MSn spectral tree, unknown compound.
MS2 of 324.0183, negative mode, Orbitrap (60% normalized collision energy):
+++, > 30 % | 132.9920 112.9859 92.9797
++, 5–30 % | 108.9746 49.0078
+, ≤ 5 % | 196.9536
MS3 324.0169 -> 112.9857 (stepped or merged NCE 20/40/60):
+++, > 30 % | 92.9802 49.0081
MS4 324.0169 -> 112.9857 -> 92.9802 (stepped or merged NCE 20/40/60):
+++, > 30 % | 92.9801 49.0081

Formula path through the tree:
C11H12F2NO4S2- -(C6H10FNO4S)-> C5H2FS- -(FH)-> C5HS-
1. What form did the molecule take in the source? [M-H]-
2. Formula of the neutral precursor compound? C11H13F2NO4S2
3. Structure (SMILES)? O=C(O)C1CCCCN1S(=O)(=O)c1cscc1C(F)F
